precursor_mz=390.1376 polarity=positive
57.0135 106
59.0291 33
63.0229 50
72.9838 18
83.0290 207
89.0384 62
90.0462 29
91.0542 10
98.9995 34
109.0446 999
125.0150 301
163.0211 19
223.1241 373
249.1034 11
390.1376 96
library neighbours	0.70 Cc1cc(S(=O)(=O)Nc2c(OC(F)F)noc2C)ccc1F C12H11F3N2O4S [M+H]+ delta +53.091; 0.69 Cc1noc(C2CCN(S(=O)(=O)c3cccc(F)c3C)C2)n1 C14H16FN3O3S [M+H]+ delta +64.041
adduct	[M+H]+
candidate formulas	C20H21ClFN3O2 (-0.8 ppm), C18H25F2NO2S2 (+2.2 ppm), C11H24ClN5O8 (-2.6 ppm), C12H19F4N5O5 (-4.9 ppm); 57 CHNOPSFCl formulas within 5 ppm
formula	C20H21ClFN3O2
smiles	C(NC(=O)NCc1ccc(Cl)cc1)C1CC(=O)N(Cc2ccc(F)cc2)C1
instrument	Orbitrap ID-X, MSn scans merged into one pseudo-MS2
collision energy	merged NCE 15/20/40/60
